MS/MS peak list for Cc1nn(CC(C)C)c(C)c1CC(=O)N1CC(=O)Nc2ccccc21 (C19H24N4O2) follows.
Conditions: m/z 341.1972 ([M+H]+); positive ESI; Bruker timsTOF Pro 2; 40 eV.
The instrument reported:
{109.0764 <100%> 165.1390 <27%> 137.0714 <14%> 285.1348 <8%> 121.0764 <6%> 149.0715 <4%> 341.1979 <3%>}
Ion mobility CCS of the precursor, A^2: 185.3
